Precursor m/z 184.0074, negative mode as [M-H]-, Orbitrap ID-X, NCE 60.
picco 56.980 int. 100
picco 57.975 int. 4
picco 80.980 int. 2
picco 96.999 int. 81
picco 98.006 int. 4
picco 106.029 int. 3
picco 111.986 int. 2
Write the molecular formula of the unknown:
C7H7NO3S
Assigned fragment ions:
98.006 C4H4NS-; 96.999 C4H3NS-
Which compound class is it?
Organonitrogen compounds / N-arylamides
Canonical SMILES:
CC(=O)Nc1ccc(C(=O)O)s1
